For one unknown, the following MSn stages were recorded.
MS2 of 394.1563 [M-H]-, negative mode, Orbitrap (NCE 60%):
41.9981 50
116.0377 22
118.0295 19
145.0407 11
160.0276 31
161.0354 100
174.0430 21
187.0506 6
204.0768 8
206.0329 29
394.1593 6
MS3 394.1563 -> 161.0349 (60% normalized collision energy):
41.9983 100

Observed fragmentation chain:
C22H21FN3O3- -(C14H16FNO)-> C8H5N2O2-
Deduce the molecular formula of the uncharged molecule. C22H22FN3O3. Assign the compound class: Carbonyl compounds. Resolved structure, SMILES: O=C(c1ccc(F)cc1)C1CCN(CCn2c(=O)[nH]c3ccccc3c2=O)CC1. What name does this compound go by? Ketanserin.
